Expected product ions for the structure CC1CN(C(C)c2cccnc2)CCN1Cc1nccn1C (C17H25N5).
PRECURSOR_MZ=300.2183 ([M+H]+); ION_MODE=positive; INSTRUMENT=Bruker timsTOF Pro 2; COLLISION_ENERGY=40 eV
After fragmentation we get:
    84.082, Intensität 7 "C5H10N+"
    95.061, Intensität 100 "C5H7N2+"
    98.084, Intensität 23 "C5H10N2+"
    106.066, Intensität 88 "C7H8N+"
    113.108, Intensität 46 "C6H13N2+"
    161.108, Intensität 6 "C10H13N2+"
    218.166, Intensität 36 "C13H20N3+"
Ion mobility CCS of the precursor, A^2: 169.6
